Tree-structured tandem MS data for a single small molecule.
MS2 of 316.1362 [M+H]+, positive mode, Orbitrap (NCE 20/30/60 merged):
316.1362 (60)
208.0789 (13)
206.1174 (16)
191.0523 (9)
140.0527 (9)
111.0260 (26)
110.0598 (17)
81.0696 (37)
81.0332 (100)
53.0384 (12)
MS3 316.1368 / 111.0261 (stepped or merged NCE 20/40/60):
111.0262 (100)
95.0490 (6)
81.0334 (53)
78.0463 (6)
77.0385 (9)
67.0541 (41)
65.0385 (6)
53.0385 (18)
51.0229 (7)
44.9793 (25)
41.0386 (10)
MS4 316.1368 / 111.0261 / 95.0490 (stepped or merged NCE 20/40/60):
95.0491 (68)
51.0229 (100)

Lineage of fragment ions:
C18H22NO2S+, minus C12H15NO2 gives C6H7S+
What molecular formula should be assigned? C18H21NO2S
Best-matching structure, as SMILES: O=C(C1CC=CCC1)N(CCc1cccs1)Cc1ccoc1
